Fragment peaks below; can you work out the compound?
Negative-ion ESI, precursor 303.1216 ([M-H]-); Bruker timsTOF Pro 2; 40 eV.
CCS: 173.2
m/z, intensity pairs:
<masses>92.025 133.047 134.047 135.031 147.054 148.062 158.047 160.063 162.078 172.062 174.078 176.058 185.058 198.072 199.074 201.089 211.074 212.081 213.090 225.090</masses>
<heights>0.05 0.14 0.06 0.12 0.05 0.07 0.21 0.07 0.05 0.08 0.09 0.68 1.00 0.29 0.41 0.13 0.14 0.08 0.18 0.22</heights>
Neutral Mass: 304.1284
Fragments: 225.090 C11H9N6-, 213.090 C10H9N6-, 211.074 C10H7N6-, 201.089 C9H9N6-, 199.074 C9H7N6-, 185.058 C8H5N6-, 174.078 C8H8N5-, 158.047 C7H4N5-
Formula: C13H16N6O3
Smiles: Nc1c(N2CCOC(CC(=O)O)C2)ncnc1-n1cccn1
